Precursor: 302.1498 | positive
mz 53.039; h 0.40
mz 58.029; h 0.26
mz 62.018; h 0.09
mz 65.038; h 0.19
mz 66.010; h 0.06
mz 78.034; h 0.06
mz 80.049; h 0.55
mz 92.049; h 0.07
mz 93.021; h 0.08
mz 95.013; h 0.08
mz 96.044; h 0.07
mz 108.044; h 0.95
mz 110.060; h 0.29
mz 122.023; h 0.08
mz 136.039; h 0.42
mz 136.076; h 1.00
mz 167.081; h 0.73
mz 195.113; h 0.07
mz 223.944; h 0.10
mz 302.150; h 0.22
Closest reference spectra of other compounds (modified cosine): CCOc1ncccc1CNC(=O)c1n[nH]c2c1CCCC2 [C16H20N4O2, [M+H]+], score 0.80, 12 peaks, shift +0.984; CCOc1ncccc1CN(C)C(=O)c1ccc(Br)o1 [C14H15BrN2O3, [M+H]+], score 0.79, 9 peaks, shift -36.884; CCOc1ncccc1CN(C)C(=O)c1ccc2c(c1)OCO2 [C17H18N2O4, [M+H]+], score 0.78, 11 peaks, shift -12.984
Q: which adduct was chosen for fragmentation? [M+H]+
Molecular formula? C16H19N3O3
From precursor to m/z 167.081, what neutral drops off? C8H9NO
Proposed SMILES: CCOc1ncccc1CN(C)C(=O)c1ccc(OC)nc1
What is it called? N-[(2-ETHOXYPYRIDIN-3-YL)METHYL]-6-METHOXY-N-METHYLPYRIDINE-3-CARBOXAMIDE
Instrument: Orbitrap ID-X, MSn scans merged into one pseudo-MS2
CE: stepped or merged NCE 20/30/40/60
